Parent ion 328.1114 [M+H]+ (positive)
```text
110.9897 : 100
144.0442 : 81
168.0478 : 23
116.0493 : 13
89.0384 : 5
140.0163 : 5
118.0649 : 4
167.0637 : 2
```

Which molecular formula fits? C17H17N3O2S. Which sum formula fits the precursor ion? C17H18N3O2S+. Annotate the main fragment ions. 168.0478 C8H10NOS+, 144.0442 C9H6NO+, 140.0163 C6H6NOS+, 118.0649 C8H8N+, 116.0493 C8H6N+, 110.9897 C5H3OS+. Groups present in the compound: amide, benzene ring, indole, thiophene. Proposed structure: O=C(NCCCNC(=O)c1cccs1)c1cc2ccccc2[nH]1. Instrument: Orbitrap ID-X. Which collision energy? NCE 60.
